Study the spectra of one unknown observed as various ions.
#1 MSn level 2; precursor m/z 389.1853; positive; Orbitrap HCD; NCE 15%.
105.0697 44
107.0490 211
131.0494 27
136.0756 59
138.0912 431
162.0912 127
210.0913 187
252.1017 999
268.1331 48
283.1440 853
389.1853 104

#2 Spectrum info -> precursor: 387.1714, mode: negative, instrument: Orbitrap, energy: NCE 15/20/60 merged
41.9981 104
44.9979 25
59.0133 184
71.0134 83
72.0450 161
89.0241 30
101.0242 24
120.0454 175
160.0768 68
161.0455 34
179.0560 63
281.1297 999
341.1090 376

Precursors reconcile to 388.1780 from 389.1853 as [M+H]+; 388.1787 from 387.1714 as [M-H]-.
Formula: C24H24N2O3
Fragments: from the [M+H]+ precursor, 283.1440 C17H19N2O2+, 252.1017 C16H14NO2+, 210.0913 C14H12NO+, 138.0912 C8H12NO+, 107.0490 C7H7O+
Smiles: CN(Cc1ccc(O)cc1)C(=O)CC(NC(=O)c1ccccc1)c1ccccc1
